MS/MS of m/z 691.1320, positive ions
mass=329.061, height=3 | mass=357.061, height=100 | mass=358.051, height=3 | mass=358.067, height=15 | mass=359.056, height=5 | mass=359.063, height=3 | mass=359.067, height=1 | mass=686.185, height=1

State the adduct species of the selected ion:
[2M+Na]+
State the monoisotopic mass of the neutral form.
334.0711
Determine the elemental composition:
C12H13F3N4O2S
Instrument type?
Bruker timsTOF Pro 2
Which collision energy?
20 eV
Collision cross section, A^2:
235.1
